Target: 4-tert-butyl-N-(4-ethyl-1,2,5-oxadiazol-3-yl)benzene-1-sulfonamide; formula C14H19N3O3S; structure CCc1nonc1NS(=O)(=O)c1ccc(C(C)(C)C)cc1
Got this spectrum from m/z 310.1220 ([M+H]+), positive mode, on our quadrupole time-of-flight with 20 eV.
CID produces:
| peak | peak_mz | I | Ion |
| :-: | :-: | :-: | :-: |
| 1 | 133.102 | 258 | C10H13+ |
| 2 | 161.108 | 109 |  |
| 3 | 181.068 | 21 | C10H13OS+ |
| 4 | 197.064 | 1000 | C10H13O2S+ |
| 5 | 199.059 | 55 |  |
| 6 | 239.085 | 276 |  |
| 7 | 254.059 | 27 | C10H12N3O3S+ |
| 8 | 310.122 | 330 | C14H20N3O3S+ |
Collision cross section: 175.3
